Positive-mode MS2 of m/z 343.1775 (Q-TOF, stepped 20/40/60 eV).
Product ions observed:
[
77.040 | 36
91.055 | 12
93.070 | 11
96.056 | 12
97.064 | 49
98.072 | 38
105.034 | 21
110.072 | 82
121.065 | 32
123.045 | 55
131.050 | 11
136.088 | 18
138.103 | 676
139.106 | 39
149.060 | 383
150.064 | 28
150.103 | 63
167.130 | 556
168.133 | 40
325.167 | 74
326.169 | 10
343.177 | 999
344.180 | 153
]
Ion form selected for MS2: [M+H]+
Annotated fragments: 325.167 C18H21N4O2+, 167.130 C8H15N4+, 149.060 C9H9O2+, 138.103 C7H12N3+, 110.072 C5H8N3+
Key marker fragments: 77.040 = phenyl
Which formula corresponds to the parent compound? C18H22N4O3
Structural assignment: Cn1cnnc1C1CCCN(C(=O)Cc2ccc3c(c2)OCCO3)C1
